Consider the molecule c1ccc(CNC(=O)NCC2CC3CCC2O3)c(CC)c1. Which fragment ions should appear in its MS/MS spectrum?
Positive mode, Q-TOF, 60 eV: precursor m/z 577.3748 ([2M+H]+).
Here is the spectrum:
77.039 48
91.050 43
91.055 151
93.069 536
110.096 680
111.082 328
117.068 100
118.073 87
119.087 999
128.108 719
CCS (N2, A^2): 247.3
